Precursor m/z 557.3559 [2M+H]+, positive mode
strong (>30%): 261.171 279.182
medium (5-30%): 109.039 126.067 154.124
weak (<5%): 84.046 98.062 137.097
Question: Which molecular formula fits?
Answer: C14H22N4O2
Question: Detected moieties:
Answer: amide; lactam; pyrazole
Question: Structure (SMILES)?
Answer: c1[nH]nc(C(=O)NC2CCC(=O)NC2C(C)(C)C)c1C
Question: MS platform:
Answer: Bruker timsTOF Pro 2
Question: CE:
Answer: 40 eV
Question: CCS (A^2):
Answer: 236.7
